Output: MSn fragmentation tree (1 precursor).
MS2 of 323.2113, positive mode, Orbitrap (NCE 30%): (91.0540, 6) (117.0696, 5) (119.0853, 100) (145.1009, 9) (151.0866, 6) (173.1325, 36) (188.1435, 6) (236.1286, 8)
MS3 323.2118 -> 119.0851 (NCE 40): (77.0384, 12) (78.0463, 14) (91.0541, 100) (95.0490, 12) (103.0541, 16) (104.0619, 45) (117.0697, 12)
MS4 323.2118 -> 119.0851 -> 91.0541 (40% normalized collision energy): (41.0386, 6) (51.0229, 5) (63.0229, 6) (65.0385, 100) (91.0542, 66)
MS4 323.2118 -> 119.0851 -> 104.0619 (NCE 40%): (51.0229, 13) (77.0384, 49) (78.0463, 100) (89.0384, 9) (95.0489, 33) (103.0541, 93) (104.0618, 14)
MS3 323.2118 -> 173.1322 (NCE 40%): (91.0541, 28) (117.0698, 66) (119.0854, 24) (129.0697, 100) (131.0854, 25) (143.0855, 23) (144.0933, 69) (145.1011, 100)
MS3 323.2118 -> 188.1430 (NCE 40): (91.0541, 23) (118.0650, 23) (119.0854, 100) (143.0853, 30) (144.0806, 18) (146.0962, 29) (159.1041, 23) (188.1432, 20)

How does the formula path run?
C21H27N2O+ -(C12H16N2O)-> C9H11+ -(C2H4)-> C7H7+
C21H27N2O+ -(C12H16N2O)-> C9H11+ -(CH3)-> C8H8+
C21H27N2O+ -(C8H10N2O)-> C13H17+
C21H27N2O+ -(C8H9NO)-> C13H18N+
{"adduct": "[M+H]+", "formula": "C21H26N2O", "smiles": "CCc1ccc(CC(C)(C)C=NNC(=O)Cc2ccccc2)cc1"}
